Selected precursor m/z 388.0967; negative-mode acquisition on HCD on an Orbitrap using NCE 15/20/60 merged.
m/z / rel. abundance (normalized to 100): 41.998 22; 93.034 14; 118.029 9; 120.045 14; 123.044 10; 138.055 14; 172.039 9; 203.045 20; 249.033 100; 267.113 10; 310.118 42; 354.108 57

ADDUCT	[M-H]-
FORMULA	C18H19N3O5S
GROUPS	carboxylic acid; amide; lactam; phenol; primary amine; thioether; benzene ring
SMILES	CC=CC1=C(C(=O)O)N2C(=O)C(NC(=O)C(N)c3ccc(O)cc3)C2SC1
NAME	Cefprozil
